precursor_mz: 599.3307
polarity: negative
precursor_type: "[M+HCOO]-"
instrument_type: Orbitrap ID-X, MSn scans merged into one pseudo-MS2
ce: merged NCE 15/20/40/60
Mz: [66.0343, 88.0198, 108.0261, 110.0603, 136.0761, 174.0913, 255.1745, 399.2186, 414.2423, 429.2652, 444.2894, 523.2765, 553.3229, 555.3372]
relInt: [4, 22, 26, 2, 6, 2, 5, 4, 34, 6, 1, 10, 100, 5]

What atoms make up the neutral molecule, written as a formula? C33H44F2N2O3
For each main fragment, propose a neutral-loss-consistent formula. 553.3229 C33H43F2N2O3-; 414.2423 C28H32NO2-; 255.1745 C18H23O-; 88.0198 C6H2N-
In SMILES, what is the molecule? CC1(C)CCC2(NC(=O)C(C)(F)F)CCC3(C)C(C(=O)C=C4C5(C)C=C(C#N)C(=O)C(C)(C)C5CCC43C)C2C1
Give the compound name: Omaveloxolone
